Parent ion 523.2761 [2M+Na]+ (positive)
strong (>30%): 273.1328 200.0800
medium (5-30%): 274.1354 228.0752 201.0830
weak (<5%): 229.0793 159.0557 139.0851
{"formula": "C12H18N4O2", "fragments": "273.1328 C12H18N4NaO2+, 228.0752 C10H11N3NaO2+, 200.0800 C9H11N3NaO+", "smiles": "CC(NC(=O)c1n[nH]c2c1CCC2)C(=O)N(C)C", "name": "2-({1H,4H,5H,6H-cyclopenta[c]pyrazol-3-yl}formamido)-N,N-dimethylpropanamide", "instrument": "Bruker timsTOF Pro 2", "collision_energy": "60 eV", "ccs": "217.4"}
